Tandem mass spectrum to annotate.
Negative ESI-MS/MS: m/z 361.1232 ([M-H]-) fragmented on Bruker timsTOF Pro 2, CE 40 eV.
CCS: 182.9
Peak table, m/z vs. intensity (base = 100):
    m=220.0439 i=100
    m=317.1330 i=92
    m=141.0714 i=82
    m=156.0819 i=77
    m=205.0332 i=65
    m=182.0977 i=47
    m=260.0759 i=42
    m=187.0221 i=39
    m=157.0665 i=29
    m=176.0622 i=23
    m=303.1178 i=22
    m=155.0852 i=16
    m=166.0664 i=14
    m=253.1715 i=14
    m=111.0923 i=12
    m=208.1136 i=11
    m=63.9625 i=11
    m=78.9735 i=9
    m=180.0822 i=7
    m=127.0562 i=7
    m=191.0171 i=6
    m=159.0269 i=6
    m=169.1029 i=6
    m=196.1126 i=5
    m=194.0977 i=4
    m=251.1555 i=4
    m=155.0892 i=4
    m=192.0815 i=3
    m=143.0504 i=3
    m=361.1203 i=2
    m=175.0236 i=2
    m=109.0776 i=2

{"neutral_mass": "362.1300", "precursor_ion": "C18H21N2O4S-", "formula": "C18H22N2O4S", "smiles": "Cc1ccc2ccccc2c1S(=O)(=O)NC1CCN(CC(=O)O)CC1"}
